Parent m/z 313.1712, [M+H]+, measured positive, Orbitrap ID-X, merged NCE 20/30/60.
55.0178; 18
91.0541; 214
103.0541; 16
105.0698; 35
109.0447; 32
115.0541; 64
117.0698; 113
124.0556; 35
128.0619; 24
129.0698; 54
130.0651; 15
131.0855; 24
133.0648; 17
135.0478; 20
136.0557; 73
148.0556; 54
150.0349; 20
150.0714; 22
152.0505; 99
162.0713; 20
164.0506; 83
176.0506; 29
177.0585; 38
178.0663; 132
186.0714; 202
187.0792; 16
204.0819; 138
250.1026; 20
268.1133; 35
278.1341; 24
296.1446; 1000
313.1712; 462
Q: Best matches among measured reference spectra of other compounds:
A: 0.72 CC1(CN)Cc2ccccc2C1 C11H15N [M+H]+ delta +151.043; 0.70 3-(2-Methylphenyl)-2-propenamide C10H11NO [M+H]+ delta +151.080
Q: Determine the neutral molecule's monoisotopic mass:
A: 312.1638
Q: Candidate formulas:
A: C13H29ClN2O2S (+0.3 ppm), C19H21FN2O (+0.4 ppm), C12H29N2O3PS (+0.9 ppm), C14H21F5N2 (+4.6 ppm), C17H26FO2P (-4.9 ppm); 13 CHNOPSFCl formulas within 5 ppm
Q: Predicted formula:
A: C19H21FN2O
Q: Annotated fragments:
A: 296.1446 C19H19FNO+, 186.0714 C12H9FN+, 91.0541 C7H7+
Q: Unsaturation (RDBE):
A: 10
Q: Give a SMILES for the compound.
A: O=C(N)c1c(F)cccc1N1CCC(Cc2ccccc2)CC1
